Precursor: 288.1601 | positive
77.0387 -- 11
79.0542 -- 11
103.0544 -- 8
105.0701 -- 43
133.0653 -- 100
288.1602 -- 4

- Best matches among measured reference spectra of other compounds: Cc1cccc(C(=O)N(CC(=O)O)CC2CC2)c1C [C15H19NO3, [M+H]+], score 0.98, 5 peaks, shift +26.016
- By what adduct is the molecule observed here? [M+H]+
- Formula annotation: C17H21NO3
- Annotated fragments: 133.0653 C9H9O+, 105.0701 C8H9+, 79.0542 C6H7+
- Identify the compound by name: (1-cyclopropyl-5-oxopyrrolidin-3-yl)methyl 3,5-dimethylbenzoate
- Predicted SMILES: Cc1cc(C)cc(C(=O)OCC2CC(=O)N(C3CC3)C2)c1
- Instrument: Bruker timsTOF Pro 2
- Which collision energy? 20/40/60 eV combined
- CCS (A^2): 167.5
